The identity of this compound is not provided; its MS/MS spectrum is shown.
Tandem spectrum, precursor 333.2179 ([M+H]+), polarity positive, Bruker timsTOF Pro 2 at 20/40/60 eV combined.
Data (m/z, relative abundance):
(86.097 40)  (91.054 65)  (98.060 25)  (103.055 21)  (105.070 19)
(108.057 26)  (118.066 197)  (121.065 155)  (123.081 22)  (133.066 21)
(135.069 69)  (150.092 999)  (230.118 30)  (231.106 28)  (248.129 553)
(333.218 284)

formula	C19H28N2O3
smiles	COc1ccccc1C(CNC(=O)C1(O)CCC1)N1CCCCC1
